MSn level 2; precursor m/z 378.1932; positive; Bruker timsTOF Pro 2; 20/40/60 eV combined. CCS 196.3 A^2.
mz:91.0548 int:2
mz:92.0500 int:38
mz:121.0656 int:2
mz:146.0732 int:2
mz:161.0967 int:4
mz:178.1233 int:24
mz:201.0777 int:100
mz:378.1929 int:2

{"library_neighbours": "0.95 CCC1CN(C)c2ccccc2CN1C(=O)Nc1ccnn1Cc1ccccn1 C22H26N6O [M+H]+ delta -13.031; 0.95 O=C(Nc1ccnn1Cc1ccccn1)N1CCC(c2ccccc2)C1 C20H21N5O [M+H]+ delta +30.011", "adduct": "[M+H]+", "candidate_formulas": "C21H23N5O2 (+2.0 ppm), C11H29FN5O6P (+5.2 ppm), C14H28FN7S2 (+7.3 ppm); 60 CHNOPSFCl formulas within 10 ppm", "formula": "C21H23N5O2", "fragments": "201.0777 C10H9N4O+; 178.1233 C11H16NO+; 92.0500 C6H6N+", "groups": "methoxy; urea; benzene ring; pyridine; pyrrolidine; pyrazole", "smiles": "n1(Cc2ccccn2)nccc1NC(=O)N1CCC(c2ccc(OC)cc2)C1", "name": "3-(4-methoxyphenyl)-N-{1-[(pyridin-2-yl)methyl]-1H-pyrazol-5-yl}pyrrolidine-1-carboxamide"}
